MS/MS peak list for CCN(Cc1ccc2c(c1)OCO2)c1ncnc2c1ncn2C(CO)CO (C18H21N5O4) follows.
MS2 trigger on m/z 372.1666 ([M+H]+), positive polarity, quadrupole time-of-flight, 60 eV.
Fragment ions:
S (over 30%): 135.0454 [C8H7O2+]
M (5 to 30%): 148.0625 105.0341 [C7H5O+] 77.0394 [C6H5+]
W (up to 5%): 162.0787 [C7H8N5+] 79.0549 [C6H7+]
Ion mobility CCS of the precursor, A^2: 188.7
